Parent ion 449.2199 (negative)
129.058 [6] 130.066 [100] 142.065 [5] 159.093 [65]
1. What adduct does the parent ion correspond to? [M+HCOO]-
2. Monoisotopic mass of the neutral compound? 404.2212
3. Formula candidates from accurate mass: C17H28N10S (-0.5 ppm), C24H28N4O2 (+1.2 ppm), C11H33ClN10O2S (+4.9 ppm), C17H25FN10O (+5.0 ppm); 77 CHNOPSFCl formulas within 10 ppm
4. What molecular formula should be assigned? C24H28N4O2
5. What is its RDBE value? 13
6. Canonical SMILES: O=C(NCCc1cc2ccccc2[nH]1)NC1CCCN(C(=O)Cc2ccccc2)C1
7. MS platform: Bruker timsTOF Pro 2
8. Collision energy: 60 eV
9. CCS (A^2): 206.0
